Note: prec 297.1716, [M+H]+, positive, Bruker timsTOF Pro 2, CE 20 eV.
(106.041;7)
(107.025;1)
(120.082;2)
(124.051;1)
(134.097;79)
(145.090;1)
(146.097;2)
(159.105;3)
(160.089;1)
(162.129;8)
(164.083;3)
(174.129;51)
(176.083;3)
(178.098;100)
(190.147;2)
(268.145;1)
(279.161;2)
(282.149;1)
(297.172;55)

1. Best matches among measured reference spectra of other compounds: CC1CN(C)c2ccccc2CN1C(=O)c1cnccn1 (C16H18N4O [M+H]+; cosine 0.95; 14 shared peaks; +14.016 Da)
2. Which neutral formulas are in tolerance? C17H20N4O (+2.1 ppm), C10H17FN10 (+7.3 ppm), C14H26F2O2S (+7.3 ppm), C14H24N4OS (-9.3 ppm); 20 CHNOPSFCl formulas within 10 ppm
3. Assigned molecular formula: C17H20N4O
4. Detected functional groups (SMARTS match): amide, aniline nitrogen, benzene ring
5. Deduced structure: n1ccncc1C(=O)N1Cc2ccccc2N(C)CC1CC
